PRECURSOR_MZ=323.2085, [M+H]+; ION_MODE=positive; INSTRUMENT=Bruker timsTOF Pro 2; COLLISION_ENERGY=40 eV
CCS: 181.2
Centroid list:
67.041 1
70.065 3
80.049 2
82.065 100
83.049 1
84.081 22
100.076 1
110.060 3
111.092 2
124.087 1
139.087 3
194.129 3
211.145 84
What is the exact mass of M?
322.2005
State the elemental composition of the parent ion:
C16H27N4O3+
Seeing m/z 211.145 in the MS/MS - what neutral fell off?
C5H8N2O
What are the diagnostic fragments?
70.065 = pyrrolinium (proline/pyrrolidine immonium)
What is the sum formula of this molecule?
C16H26N4O3
Which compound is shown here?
N-[(oxolan-3-yl)methyl]-2-{2-[5-(propan-2-yl)-1,2,4-oxadiazol-3-yl]pyrrolidin-1-yl}acetamide
Connectivity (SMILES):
CC(C)c1nc(C2CCCN2CC(=O)NCC2CCOC2)no1
